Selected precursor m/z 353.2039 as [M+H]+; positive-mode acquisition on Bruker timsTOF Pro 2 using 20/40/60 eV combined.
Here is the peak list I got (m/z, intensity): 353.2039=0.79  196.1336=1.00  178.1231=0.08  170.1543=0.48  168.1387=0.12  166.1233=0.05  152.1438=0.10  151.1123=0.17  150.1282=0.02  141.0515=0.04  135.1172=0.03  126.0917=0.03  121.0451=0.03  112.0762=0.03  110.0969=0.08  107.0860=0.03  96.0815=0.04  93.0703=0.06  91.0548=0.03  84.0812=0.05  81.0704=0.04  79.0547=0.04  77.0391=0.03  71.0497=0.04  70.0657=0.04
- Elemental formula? C19H26F2N2O2
- Putative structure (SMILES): O=C(NCCc1cc(F)ccc1F)N1CCCC(C2CCCCO2)C1
